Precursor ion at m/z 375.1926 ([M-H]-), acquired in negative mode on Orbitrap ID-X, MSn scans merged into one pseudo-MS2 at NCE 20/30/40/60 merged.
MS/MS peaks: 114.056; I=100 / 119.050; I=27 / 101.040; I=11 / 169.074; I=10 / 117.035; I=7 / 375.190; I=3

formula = C20H28N2O5
smiles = CC(C)C(C(=O)N1CCCC1C(=O)O)N(C)C(=O)C(O)Cc1ccccc1
